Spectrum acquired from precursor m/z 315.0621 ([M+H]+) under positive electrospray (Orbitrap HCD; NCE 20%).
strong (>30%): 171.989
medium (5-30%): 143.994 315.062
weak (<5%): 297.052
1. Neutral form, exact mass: 314.0548
2. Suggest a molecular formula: C16H14N2OS2
3. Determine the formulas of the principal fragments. 171.989 C6H6NOS2+; 143.994 C5H6NS2+
4. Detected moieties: amide, thioether, benzene ring, thiazole
5. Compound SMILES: c12ccccc1ccc(NC(=O)CSc1nc(C)cs1)c2
